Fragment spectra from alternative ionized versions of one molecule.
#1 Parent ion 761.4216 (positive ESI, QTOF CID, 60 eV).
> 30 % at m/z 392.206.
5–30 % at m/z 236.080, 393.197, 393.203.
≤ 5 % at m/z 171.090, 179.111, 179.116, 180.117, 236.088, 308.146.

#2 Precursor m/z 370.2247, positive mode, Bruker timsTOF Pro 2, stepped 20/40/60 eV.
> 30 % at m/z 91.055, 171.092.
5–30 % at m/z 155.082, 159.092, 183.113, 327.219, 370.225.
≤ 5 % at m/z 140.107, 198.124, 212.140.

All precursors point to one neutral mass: 369.2162 from 761.4216 as [2M+Na]+; 369.2174 from 370.2247 as [M+H]+.
Question: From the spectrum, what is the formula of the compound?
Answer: C20H27N5O2
Question: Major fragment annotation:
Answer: from the [2M+Na]+ precursor, 392.206 C20H27N5NaO2+; 236.080 C12H11N3NaO+; 179.116 C8H16N2NaO+; 171.090 C9H12N2Na+
Question: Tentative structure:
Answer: O=C(NCc1cnn(Cc2ccccc2)c1)N1CCC(N2CCOCC2)C1
